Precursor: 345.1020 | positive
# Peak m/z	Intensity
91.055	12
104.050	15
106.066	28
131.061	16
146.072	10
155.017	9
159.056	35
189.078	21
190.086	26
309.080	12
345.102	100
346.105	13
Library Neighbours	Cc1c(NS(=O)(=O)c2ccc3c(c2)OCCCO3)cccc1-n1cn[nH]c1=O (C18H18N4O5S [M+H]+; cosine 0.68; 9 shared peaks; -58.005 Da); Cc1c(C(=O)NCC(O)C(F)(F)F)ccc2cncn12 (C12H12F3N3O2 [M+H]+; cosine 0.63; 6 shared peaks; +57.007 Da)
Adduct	[M+H]+
Neutral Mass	344.0943
Candidate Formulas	C16H16N4O3S (+1.2 ppm), C11H20O12 (-2.2 ppm), C21H13FN2O2 (-4.0 ppm), C16H19ClF2N2S (+6.3 ppm), C14H26Cl2O3S (-9.4 ppm); 94 CHNOPSFCl formulas within 10 ppm
Formula	C16H16N4O3S
Fragments	189.078 C9H9N4O+, 159.056 C9H7N2O+, 155.017 C7H7O2S+, 146.072 C8H8N3+, 106.066 C7H8N+, 104.050 C7H6N+, 91.055 C7H7+
Smiles	c1ccc(-n2cn[nH]c2=O)c(C)c1NS(=O)(=O)c1ccc(C)cc1
Instrument	Bruker timsTOF Pro 2
Collision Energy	20/40/60 eV combined
Ccs	176.6
